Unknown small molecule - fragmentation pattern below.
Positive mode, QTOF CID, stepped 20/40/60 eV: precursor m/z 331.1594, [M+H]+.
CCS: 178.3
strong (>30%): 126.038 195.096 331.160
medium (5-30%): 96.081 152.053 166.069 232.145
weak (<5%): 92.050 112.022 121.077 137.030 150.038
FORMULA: C17H22N4OS
SMILES: Cc1csc(C2CCCN(CC(=O)NCc3cccnc3)C2)n1
